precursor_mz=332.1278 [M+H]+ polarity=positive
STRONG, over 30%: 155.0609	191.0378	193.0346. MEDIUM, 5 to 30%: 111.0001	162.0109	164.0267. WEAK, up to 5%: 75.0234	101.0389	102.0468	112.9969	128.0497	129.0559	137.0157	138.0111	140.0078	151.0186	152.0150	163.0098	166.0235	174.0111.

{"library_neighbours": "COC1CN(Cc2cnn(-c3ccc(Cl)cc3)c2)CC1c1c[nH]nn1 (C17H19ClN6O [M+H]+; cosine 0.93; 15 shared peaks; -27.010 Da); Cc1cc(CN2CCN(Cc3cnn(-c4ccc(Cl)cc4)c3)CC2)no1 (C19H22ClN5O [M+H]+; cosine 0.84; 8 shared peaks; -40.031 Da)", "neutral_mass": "331.1200", "formula": "C16H18ClN5O", "smiles": "CCCCc1nnc(NCc2cnn(-c3ccc(Cl)cc3)c2)o1", "instrument": "Bruker timsTOF Pro 2", "collision_energy": "stepped 20/40/60 eV", "ccs": "187.7"}
